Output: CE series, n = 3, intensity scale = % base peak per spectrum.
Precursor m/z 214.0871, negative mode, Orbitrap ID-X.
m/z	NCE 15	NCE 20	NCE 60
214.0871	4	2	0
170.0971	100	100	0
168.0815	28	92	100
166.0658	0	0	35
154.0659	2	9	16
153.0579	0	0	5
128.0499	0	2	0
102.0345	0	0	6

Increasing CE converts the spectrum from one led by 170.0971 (C12H12N-) to one led by 168.0815 (C12H10N-).
adduct: [M-H]-
formula: C13H13NO2
smiles: CC1(C)CC1(C(=O)O)c1cccc(C#N)c1
